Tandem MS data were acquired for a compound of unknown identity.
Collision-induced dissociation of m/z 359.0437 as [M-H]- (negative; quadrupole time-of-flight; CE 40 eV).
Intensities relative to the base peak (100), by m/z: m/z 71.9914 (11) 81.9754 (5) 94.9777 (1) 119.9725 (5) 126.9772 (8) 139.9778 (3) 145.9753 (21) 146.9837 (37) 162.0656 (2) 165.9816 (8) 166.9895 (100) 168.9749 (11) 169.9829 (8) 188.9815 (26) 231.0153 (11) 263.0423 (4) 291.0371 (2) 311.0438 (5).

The [M-H]- assignment implies a neutral mass of 359.0437 + 1.0073 = 360.0510 Da.
Of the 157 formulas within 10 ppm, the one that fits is C13H11F3N4O3S (+1.6 ppm, RDBE 9).
MS2 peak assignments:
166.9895 C4H2F3N2S-, loss of C9H8N2O3
165.9816 C4HF3N2S-, loss of C9H9N2O3
146.9837 C4HF2N2S-, loss of C9H9FN2O3
145.9753 C4F2N2S-, loss of C9H10FN2O3
126.9772 C4FN2S-, loss of C9H10F2N2O3
81.9754 C3NS-, loss of C10H10F3N3O3
Fragments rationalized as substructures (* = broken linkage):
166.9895 *Nc1nc(C(F)(F)F)cs1
165.9816 *Nc1nc(C(F)(F)F)cs1
81.9754 *c1csc(*)n1
Conclusion: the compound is COc1ncccc1CNC(=O)C(=O)Nc1nc(C(F)(F)F)cs1, formula C13H11F3N4O3S.
